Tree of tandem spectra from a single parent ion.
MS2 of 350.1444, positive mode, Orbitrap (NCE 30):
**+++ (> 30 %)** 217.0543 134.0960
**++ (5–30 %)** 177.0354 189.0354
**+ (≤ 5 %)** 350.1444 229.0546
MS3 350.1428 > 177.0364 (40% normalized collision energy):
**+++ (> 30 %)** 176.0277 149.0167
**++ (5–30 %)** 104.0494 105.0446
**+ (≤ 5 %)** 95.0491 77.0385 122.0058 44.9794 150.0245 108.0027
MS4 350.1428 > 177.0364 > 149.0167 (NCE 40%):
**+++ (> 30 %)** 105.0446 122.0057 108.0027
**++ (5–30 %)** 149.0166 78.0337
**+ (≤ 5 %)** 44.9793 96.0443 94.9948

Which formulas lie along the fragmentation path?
C19H20N5S+ -(C11H13N2)-> C8H7N3S+ -(CH2N)-> C7H5N2S+
1. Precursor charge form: [M+H]+
2. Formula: C19H19N5S
3. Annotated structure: Cc1ccc(NCc2nnc(SCC#N)n2-c2ccccc2)c(C)c1
